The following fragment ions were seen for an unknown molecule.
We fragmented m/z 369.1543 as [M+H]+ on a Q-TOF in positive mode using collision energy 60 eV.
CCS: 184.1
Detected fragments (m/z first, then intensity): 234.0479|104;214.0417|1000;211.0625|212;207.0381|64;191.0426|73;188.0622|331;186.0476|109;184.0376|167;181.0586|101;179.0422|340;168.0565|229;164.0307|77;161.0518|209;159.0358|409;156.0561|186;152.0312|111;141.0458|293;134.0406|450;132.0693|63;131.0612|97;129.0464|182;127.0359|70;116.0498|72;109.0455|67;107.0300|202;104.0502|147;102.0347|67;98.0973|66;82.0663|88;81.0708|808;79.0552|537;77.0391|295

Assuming [M+H]+, subtracting the adduct gives 369.1543 - 1.0073 = 368.1470 Da for the neutral.
Formula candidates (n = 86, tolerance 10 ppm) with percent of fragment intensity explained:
C13H21N8O3P -1.1 ppm, 96%
C18H23F2N2O2P +1.4 ppm, 100%
C17H19F3N4O2 +2.8 ppm, 100%
Tie-break: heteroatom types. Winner C17H19F3N4O2 (+2.8 ppm, RDBE 9); runner-up C18H23F2N2O2P needs more element kinds.
Peak-by-peak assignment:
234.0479 C8H7F3N3O2+, loss of C9H13N
188.0622 C10H7FN3+, loss of C7H13F2NO2
156.0561 C9H6N3+, loss of C8H14F3NO2
98.0973 C6H12N+, loss of C11H8F3N3O2
82.0663 C5H8N+, loss of C12H12F3N3O2
81.0708 C6H9+, loss of C11H11F3N4O2
77.0391 C6H5+, loss of C11H15F3N4O2; phenyl
Confirmed: CC1(C)C(O)CC1NC(=O)Nc1cnn(-c2ccccc2)c1C(F)(F)F (C17H19F3N4O2).
